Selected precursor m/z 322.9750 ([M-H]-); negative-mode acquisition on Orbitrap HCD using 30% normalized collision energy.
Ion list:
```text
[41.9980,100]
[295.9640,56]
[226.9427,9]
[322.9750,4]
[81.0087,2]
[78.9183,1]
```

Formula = C9H8BrF3N4O
Neutral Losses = CHN (hydrogen cyanide) to 295.9640
Groups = amide, nitrile, pyrazole, trifluoromethyl, aryl bromide
Smiles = Cc1c(Br)c(C(F)(F)F)nn1CC(=O)NCC#N
